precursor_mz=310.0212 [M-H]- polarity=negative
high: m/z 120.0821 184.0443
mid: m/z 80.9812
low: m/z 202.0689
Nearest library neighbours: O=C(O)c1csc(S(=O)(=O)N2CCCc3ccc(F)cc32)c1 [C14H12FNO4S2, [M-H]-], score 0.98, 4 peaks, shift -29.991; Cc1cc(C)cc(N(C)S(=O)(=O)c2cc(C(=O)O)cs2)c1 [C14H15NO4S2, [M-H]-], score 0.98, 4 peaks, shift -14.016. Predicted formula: C13H13NO4S2. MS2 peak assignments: 184.0443 C8H10NO2S-, 120.0821 C8H10N-, 80.9812 C4HS-. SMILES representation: c1c(C)cccc1N(C)S(=O)(=O)c1cc(C(=O)O)cs1. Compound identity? 5-[methyl(3-methylphenyl)sulfamoyl]thiophene-3-carboxylic acid. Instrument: Bruker timsTOF Pro 2. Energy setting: 20 eV. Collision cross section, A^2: 168.0.
